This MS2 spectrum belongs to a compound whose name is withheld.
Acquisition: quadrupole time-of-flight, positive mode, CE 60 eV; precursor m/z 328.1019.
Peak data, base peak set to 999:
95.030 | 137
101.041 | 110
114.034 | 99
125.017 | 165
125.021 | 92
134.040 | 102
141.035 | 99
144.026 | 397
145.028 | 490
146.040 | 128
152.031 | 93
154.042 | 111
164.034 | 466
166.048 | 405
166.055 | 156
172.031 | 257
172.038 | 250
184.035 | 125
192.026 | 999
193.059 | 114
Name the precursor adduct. [M+H]+. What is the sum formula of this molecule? C13H12F3N5O2. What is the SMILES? NC(=O)CCNC(=O)c1cn(-c2ccccc2C(F)(F)F)nn1. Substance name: 3-({1-[2-(trifluoromethyl)phenyl]-1H-1,2,3-triazol-4-yl}formamido)propanamide.
